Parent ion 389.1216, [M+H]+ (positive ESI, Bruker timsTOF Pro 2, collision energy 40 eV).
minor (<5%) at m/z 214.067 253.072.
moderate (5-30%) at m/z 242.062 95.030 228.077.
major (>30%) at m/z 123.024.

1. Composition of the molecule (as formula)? C19H15F3N4O2
2. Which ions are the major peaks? 242.062 C14H9FNO2+, 228.077 C12H10N3O2+, 214.067 C13H9FNO+, 123.024 C7H4FO+, 95.030 C6H4F+
3. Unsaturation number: 13
4. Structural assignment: Cc1[nH]nc(C(F)F)c1NC(=O)c1cccc(NC(=O)c2ccc(F)cc2)c1
5. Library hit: N-[3-(difluoromethyl)-5-methyl-1H-pyrazol-4-yl]-3-(4-fluorobenzamido)benzamide
